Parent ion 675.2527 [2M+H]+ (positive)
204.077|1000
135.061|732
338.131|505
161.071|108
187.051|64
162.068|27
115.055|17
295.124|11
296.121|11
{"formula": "C19H16FN3O2", "rdbe": "13", "groups": "amide, benzene ring, aryl fluoride", "smiles": "Cc1nnc(-c2cccc(C(=O)NC3CCc4ccc(F)cc43)c2)o1", "instrument": "Bruker timsTOF Pro 2", "collision_energy": "60 eV", "ccs": "252.8"}
